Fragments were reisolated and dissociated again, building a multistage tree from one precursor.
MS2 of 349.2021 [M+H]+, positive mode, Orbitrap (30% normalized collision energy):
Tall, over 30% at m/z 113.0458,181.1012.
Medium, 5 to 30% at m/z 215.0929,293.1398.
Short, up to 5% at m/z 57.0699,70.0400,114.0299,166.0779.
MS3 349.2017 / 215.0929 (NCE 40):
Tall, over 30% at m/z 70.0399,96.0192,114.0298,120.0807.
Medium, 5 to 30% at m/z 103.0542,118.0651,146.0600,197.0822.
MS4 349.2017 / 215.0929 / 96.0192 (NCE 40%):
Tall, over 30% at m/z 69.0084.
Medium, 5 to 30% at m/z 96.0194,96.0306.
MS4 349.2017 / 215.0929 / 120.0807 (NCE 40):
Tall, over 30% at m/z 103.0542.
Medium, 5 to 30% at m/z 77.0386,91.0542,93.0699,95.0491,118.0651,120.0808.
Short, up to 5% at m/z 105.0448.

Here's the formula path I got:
C21H25N4O+, minus C10H14 gives C11H11N4O+, minus C8H9N gives C3H2N3O+
C21H25N4O+, minus C10H14 gives C11H11N4O+, minus C3HN3O gives C8H10N+
{"formula": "C21H24N4O", "name": "1-tert-butyl-N-(2,2-diphenylethyl)-1H-1,2,4-triazole-3-carboxamide", "smiles": "CC(C)(C)n1cnc(C(=O)NCC(c2ccccc2)c2ccccc2)n1"}
